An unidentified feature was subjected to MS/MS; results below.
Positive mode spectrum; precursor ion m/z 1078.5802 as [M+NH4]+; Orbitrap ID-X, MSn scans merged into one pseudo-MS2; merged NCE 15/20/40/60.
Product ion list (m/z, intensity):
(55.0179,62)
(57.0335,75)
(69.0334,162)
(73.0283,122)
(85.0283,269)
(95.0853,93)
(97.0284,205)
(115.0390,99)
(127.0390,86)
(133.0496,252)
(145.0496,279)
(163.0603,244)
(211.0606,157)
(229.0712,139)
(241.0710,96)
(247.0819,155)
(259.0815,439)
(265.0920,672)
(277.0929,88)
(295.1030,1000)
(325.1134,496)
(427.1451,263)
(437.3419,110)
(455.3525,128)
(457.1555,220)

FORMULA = C52H84O22
SMILES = CC1(C)CCC2(C(=O)O)C(O)CC3(C)C(=CCC4C5(C)CCC(OC6OC(COC7OCC(O)C(O)C7OC7OCC(O)C(O)C7O)C(O)C(O)C6OC6OC(CO)C(O)C(O)C6O)C(C)(C)C5CCC43C)C2C1
MAIN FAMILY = Fabaceae
